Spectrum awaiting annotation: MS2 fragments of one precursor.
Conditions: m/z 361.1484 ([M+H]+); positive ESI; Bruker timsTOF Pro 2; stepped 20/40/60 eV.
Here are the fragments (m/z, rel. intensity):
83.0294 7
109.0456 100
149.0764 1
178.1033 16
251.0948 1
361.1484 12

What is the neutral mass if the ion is [M+H]+? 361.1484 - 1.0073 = 360.1411 Da.
Elemental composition C20H22ClFN2O (+1.8 ppm, RDBE 10), picked from 85 formulas within 10 ppm.
Which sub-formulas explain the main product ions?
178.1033 C11H13FN+, loss of C9H10ClNO
109.0456 C7H6F+, loss of C13H17ClN2O; fluorobenzyl
ID: Cc1cc(C)c(NC(=O)CN(Cc2ccc(F)cc2)C2CC2)c(Cl)c1  FORMULA: C20H22ClFN2O
